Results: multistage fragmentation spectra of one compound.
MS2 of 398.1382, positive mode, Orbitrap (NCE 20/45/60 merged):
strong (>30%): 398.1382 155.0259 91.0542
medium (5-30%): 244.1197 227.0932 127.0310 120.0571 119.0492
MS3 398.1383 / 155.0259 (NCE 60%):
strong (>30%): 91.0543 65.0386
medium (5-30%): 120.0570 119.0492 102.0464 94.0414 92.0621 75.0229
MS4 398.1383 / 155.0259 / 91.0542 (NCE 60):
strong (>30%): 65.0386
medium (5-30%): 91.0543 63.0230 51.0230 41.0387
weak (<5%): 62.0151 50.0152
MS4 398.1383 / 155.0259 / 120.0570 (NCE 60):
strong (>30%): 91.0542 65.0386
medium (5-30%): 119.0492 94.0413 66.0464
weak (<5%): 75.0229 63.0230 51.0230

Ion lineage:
C20H21ClN5O2+, minus C12H13N5O gives C8H8ClO+, minus CHClO gives C7H7+
C20H21ClN5O2+, minus C12H13N5O gives C8H8ClO+, minus Cl gives C8H8O+
adduct	[M+H]+
formula	C20H20ClN5O2
smiles	NC(=O)c1cnc(NCCc2ccc(O)c(Cl)c2)nc1NCc1ccccc1
